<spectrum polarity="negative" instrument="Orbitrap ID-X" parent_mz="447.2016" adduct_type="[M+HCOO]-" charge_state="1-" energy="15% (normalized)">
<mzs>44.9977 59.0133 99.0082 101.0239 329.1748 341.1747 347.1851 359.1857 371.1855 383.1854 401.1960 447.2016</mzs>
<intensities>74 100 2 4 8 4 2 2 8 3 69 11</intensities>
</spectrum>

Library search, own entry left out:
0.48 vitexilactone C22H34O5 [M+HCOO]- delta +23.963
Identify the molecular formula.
C23H30O6
Annotate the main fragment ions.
401.1960 C23H29O6-; 383.1854 C23H27O5-; 371.1855 C22H27O5-; 341.1747 C21H25O4-; 329.1748 C20H25O4-; 101.0239 C4H5O3-; 59.0133 C2H3O2-; 44.9977 CHO2-
Any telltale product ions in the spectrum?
59.0133 = acetate or sugar cross-ring ion
Which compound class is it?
Pregnane steroids
Biosynthetic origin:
Terpenoids / Steroids
Please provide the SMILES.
CC(=O)OCC(=O)C1(O)CCC2C3CCC4=CC(=O)C=CC4(C)C3C(O)CC21C
Compound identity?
prednisolone acetate
Reported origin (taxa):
Rehmannia glutinosa
